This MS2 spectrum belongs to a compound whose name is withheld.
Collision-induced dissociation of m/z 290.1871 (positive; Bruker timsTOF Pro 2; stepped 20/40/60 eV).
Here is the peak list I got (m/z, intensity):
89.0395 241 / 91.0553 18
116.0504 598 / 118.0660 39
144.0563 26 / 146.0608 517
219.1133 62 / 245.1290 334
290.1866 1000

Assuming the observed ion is [M+H]+, M is 290.1871 - 1.0073 = 289.1798 Da.
With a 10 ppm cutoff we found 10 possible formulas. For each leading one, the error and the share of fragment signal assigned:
C9H23N9S +0.4 ppm, 23%
C16H23N3O2 +2.8 ppm, 100%
C11H24ClN7 +5.7 ppm, 50%
C11H23F4N3O +7.3 ppm, 23%
C11H21F2N7 -9.8 ppm, 29%
Given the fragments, C16H23N3O2 is the most plausible formula (+2.8 ppm; RDBE 7).
Peak-by-peak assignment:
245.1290 C14H17N2O2+, loss of dimethylamine or ethylamine (C2H7N)
219.1133 C12H15N2O2+, loss of C4H9N
146.0608 C9H8NO+, loss of C7H16N2O
118.0660 C8H8N+, loss of C8H16N2O2
116.0504 C8H6N+, loss of C8H18N2O2
89.0395 C7H5+, loss of C9H19N3O2
Structure: COc1ccc(C#N)cc1CN1CCOC(CN(C)C)C1 (C16H23N3O2).
